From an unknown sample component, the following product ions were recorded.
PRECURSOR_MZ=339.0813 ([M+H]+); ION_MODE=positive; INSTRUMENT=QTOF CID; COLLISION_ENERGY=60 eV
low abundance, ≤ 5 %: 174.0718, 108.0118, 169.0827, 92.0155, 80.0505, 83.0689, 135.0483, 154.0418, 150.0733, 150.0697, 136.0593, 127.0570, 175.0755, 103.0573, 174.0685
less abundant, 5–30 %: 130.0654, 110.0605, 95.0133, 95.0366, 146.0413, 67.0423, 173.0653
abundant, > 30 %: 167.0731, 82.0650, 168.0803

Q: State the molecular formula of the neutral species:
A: C15H15FN2O4S
Q: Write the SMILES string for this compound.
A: CN(C)S(=O)(=O)c1cc(C(=O)N2CCc3ccc(F)cc32)co1
